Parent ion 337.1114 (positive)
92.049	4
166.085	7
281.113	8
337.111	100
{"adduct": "[M+H]+", "neutral_mass": "336.1045", "formula": "C18H16N4OS", "groups": "pyridine, thiophene, pyrimidine", "smiles": "Cc1cc(C)c2c(n1)sc1c(=O)n(Cc3cccnc3)c(C)nc12", "instrument": "Orbitrap ID-X", "collision_energy": "NCE 20"}
